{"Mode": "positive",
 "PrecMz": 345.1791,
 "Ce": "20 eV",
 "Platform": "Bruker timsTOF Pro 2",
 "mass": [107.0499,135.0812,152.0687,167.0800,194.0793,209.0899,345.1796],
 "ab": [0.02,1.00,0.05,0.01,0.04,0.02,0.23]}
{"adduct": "[M+H]+", "formula": "C17H23F3N2O2", "fragments": "194.0793 C8H11F3NO+; 152.0687 C6H9F3N+", "smiles": "CCOc1cccc(CNC2CCC(C(F)(F)F)N(C(C)=O)C2)c1"}
